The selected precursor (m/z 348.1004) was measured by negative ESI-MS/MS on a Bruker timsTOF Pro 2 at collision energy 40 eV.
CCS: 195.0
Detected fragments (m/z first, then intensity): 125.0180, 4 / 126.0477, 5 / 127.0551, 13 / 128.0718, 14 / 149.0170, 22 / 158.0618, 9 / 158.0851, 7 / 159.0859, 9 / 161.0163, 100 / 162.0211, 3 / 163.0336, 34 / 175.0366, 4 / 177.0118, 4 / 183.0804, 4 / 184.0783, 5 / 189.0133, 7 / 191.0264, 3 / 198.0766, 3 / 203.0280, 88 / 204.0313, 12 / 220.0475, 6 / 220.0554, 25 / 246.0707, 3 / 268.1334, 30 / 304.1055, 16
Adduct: [M-H]-
Formula: C18H20ClNO4
Smiles: O=C(C1C2Cc3c(Cl)cccc3C21)N(CC(=O)O)C1CCOCC1
